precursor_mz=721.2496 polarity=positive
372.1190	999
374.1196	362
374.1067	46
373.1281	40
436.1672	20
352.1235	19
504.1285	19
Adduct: [2M+Na]+
Formula: C16H20ClN5O2
Instrument: Bruker timsTOF Pro 2
Collision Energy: stepped 20/40/60 eV
